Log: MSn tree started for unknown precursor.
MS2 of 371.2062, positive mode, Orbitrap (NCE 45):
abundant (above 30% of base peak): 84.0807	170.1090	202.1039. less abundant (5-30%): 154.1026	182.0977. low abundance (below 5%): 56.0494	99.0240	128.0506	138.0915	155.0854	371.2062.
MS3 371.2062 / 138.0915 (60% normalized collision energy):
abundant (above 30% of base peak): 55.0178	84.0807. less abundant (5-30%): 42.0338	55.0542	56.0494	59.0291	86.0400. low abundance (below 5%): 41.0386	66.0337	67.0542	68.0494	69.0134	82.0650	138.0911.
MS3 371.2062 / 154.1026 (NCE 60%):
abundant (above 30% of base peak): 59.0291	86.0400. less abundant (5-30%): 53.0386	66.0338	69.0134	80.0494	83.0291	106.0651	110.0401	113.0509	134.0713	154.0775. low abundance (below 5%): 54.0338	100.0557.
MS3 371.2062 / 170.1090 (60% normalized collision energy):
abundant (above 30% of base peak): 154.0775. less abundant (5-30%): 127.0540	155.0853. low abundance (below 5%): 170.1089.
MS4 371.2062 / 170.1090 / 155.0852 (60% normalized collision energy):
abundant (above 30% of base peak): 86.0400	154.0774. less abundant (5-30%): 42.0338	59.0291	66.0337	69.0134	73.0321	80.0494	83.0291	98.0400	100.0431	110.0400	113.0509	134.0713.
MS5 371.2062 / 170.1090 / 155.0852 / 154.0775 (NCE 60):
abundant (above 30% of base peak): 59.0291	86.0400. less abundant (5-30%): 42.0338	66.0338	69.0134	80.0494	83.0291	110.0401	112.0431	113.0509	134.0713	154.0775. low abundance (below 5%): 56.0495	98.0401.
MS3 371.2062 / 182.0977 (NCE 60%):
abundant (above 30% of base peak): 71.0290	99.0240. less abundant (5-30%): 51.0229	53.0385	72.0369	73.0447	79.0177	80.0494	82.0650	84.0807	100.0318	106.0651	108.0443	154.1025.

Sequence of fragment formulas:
C18H26F3N4O+, minus C10H14F3N3 gives C8H12NO+
C18H26F3N4O+, minus C9H13F2N3O gives C9H13FN+
C18H26F3N4O+, minus C10H13F2NO gives C8H13FN3+, minus CH3 gives C7H10FN3+, minus H gives C7H9FN3+
C18H26F3N4O+, minus C8H13F2N3 gives C10H13FNO+
adduct: [M+H]+
formula: C18H25F3N4O
smiles: CC(C)c1ncnc(N(C)C2CCCN(C(=O)C3CC(F)(F)C3)C2)c1F
